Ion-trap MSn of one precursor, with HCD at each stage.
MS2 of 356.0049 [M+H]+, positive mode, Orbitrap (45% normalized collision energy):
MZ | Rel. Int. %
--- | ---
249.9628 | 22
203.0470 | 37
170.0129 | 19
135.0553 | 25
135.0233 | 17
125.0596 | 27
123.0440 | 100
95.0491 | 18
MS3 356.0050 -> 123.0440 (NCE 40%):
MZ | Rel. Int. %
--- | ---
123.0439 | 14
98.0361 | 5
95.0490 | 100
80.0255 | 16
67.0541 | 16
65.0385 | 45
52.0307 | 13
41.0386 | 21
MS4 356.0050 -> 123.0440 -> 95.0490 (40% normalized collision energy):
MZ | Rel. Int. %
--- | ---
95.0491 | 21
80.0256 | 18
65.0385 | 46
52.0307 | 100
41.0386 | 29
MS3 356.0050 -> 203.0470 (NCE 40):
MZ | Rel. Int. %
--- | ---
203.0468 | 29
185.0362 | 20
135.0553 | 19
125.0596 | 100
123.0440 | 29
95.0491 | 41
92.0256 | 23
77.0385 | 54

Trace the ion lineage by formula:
C14H16BrNO3P+ -(C7H9BrNOP)-> C7H7O2+ -(CO)-> C6H7O+
- Top-ranked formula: C14H15BrNO3P
- Structure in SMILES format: c1ccc(Br)cc1NP(C)(=O)Oc1ccc(OC)cc1
